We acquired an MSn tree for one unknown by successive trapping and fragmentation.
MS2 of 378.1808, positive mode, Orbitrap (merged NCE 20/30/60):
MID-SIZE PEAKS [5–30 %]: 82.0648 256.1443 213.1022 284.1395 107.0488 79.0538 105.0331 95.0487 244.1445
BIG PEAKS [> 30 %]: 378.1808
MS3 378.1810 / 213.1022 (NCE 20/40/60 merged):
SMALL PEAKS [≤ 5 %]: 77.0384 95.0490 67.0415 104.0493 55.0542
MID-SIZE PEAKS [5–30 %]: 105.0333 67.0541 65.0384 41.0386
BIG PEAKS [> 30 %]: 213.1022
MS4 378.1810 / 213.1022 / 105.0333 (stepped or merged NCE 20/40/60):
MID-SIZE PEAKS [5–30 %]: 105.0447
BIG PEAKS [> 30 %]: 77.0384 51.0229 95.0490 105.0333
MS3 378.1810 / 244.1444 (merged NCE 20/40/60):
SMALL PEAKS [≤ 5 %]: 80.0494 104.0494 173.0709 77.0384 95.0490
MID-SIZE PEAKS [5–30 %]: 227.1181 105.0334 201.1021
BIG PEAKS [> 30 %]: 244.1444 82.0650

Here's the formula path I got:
C22H24N3O3+, minus C9H11NO2 gives C13H13N2O+, minus C6H8N2 gives C7H5O+
C22H24N3O3+, minus C8H6O2 gives C14H18N3O+
- What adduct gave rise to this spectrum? [M+H]+
- what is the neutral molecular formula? C22H23N3O3
- Proper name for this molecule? 2-PHENOXY-1-{4-[(5-PHENYL-1,3,4-OXADIAZOL-2-YL)METHYL]PIPERIDIN-1-YL}ETHAN-1-ONE
- Resolved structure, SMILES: O=C(COc1ccccc1)N1CCC(Cc2nnc(-c3ccccc3)o2)CC1
